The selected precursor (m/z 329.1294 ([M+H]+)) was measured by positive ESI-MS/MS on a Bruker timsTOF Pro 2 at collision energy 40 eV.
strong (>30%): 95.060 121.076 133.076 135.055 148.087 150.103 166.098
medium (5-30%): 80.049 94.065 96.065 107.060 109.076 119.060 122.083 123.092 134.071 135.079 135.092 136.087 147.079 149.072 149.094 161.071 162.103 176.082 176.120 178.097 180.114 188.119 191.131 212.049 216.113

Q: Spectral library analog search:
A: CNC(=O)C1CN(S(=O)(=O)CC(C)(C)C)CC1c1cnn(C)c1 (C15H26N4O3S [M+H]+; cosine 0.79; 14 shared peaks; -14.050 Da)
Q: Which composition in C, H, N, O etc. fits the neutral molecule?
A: C13H20N4O4S
Q: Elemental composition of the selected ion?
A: C13H21N4O4S+
Q: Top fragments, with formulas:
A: 166.098 C8H12N3O+; 150.103 C8H12N3+; 148.087 C8H10N3+; 121.076 C7H9N2+; 95.060 C5H7N2+
Q: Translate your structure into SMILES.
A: CNC(=O)C1CN(S(=O)(=O)C2COC2)CC1c1cnn(C)c1
Q: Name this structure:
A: (3R,4S)-N-methyl-4-(1-methyl-1H-pyrazol-4-yl)-1-(oxetane-3-sulfonyl)pyrrolidine-3-carboxamide
